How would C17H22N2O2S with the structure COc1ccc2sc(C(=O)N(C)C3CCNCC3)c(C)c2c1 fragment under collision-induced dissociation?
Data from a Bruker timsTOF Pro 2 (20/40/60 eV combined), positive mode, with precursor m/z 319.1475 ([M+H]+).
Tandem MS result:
84.0817 10 C5H10N+
134.0194 42 C8H6S+
147.0278 2 C9H7S+
162.0139 18 C9H6OS+
177.0374 25 C10H9OS+
205.0324 100 C11H9O2S+
236.0726 7 C12H14NO2S+
319.1475 21 C17H23N2O2S+
CCS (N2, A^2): 180.7
